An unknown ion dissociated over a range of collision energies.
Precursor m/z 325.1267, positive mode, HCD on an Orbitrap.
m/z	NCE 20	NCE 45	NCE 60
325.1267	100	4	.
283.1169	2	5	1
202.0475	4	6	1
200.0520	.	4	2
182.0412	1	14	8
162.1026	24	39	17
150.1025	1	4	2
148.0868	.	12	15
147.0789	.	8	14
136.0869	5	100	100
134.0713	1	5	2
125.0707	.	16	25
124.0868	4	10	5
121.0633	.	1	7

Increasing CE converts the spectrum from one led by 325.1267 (C15H16F3N4O+) to one led by 136.0869 (C7H10N3+).
Question: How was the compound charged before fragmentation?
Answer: [M+H]+
Question: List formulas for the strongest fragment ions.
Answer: 182.0412 C9H6F2NO+; 162.1026 C9H12N3+; 148.0868 C8H10N3+; 147.0789 C8H9N3+; 136.0869 C7H10N3+
Question: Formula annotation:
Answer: C15H15F3N4O
Question: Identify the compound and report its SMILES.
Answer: CCc1cnc(N2CC(Oc3ccnc(C(F)(F)F)c3)C2)nc1
